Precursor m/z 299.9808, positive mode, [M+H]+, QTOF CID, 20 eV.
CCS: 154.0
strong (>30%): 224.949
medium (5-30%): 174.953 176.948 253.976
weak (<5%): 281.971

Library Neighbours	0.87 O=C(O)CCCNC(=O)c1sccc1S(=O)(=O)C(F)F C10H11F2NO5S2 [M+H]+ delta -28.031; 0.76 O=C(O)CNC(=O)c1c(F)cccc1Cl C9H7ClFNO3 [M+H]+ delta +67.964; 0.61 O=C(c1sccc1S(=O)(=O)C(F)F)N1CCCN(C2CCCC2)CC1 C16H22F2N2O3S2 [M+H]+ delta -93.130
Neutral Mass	298.9734
Candidate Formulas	C8H7F2NO5S2 (+0.5 ppm), C13H8Cl2FNS (-1.1 ppm), C6H10ClF3NO3PS (-8.2 ppm); 50 CHNOPSFCl formulas within 10 ppm
Formula	C8H7F2NO5S2
Fragments	281.971 C8H6F2NO4S2+, 253.976 C7H6F2NO3S2+, 224.949 C6H3F2O3S2+, 176.948 C5H2FO2S2+
Neutral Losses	H2O (water) to 281.971; CH2O2 (formic acid (or H2O + CO)) to 253.976; C2H5NO2 (glycine) to 224.949
Rdbe	5
Name	2-[(3-difluoromethanesulfonylthiophen-2-yl)formamido]acetic acid
Smiles	O=C(O)CNC(=O)c1sccc1S(=O)(=O)C(F)F
